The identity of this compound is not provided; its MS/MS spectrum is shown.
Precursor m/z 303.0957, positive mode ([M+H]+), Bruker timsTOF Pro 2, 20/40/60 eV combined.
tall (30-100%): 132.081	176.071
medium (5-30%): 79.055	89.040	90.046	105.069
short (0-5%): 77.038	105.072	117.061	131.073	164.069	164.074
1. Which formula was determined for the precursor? C13H14F3N2O3+
2. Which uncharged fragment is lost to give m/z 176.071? C3H4F3NO
3. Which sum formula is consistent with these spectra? C13H13F3N2O3
4. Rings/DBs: 7
5. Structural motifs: amide, carbamate, benzene ring, trifluoromethyl
6. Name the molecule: 3,3,3-trifluoro-N-{[4-(2-oxo-1,3-oxazolidin-3-yl)phenyl]methyl}propanamide
7. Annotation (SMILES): O=C(CC(F)(F)F)NCc1ccc(N2CCOC2=O)cc1
